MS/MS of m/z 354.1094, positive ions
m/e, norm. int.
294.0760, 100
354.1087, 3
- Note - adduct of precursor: [M+H]+
- What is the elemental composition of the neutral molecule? C18H15N3O5
- SMILES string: NC(=O)NC(=O)c1cccc(NC(=O)C2Cc3ccccc3C(=O)O2)c1
- MS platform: Bruker timsTOF Pro 2
- Which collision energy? 20 eV
- Collision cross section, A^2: 176.2
